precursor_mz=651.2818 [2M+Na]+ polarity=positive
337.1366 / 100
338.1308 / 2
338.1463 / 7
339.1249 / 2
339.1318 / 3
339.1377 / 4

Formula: C18H22N2OS
Rdbe: 9
Instrument: Bruker timsTOF Pro 2
Collision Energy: 40 eV
Ccs: 239.7
